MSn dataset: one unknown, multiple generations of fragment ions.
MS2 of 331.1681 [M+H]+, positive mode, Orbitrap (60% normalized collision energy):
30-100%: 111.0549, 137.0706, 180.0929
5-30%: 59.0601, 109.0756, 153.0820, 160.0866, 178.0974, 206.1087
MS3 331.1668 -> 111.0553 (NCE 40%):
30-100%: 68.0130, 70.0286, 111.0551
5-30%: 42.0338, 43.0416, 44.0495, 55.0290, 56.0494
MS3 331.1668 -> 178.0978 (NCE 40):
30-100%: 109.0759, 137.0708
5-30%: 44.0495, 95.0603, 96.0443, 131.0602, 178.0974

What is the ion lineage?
C16H20FN6O+ -(C11H13FN4)-> C5H7N2O+
C16H20FN6O+ -(C7H8FN3)-> C9H12N3O+
{"formula": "C16H19FN6O", "smiles": "Cn1cnc(N2CCN(c3ncnc(C4CC4)c3F)CC2)cc1=O"}
